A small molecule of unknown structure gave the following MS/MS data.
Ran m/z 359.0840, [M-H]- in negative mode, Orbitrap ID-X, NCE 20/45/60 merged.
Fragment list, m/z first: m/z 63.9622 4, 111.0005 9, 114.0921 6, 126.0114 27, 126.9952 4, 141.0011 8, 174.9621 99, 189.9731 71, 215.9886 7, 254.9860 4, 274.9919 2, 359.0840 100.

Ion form [M-H]-; neutral M computed as 359.0840 + 1.0073 = 360.0913.
Accurate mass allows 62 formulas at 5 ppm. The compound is C15H21ClN2O4S (+0.6 ppm, 6 rings plus double bonds).
Candidate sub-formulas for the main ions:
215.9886 C8H7ClNO2S-, loss of C7H13NO2
189.9731 C6H5ClNO2S-, loss of C9H15NO2
174.9621 C6H4ClO2S-, loss of C9H16N2O2
141.0011 C6H5O2S-, loss of C9H15ClN2O2
111.0005 C6H4Cl-, loss of C9H16N2O4S
Correct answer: CC(NS(=O)(=O)c1ccc(Cl)cc1)C(=O)NCC1(O)CCCC1 with formula C15H21ClN2O4S
